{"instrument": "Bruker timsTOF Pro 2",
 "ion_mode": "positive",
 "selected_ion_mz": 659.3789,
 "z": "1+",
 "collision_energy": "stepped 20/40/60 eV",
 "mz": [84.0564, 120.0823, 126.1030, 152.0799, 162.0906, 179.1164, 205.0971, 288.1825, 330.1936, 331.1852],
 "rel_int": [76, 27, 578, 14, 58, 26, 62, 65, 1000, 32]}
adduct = [2M+H]+
neutral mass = 329.1852
formula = C17H23N5O2
groups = amide; urea; benzene ring; pyrazole
smiles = C(C)(=O)Nc1ccc(CCNC(=O)Nc2cnn(C(C)C)c2)cc1
